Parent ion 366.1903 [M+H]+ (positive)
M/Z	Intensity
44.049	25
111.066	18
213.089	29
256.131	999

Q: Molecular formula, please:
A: C18H22F3N5
Q: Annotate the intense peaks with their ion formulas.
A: 256.131 C14H17F3N+
Q: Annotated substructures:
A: secondary amine, benzene ring, trifluoromethyl
Q: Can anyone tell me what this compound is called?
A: N-[1-(1-cyclopropyl-1H-1,2,3,4-tetrazol-5-yl)ethyl]-2-[3-(trifluoromethyl)phenyl]cyclopentan-1-amine
Q: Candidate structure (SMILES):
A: CC(NC1CCCC1c1cccc(C(F)(F)F)c1)c1nnnn1C1CC1
Q: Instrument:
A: Orbitrap ID-X
Q: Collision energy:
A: 20% (normalized)
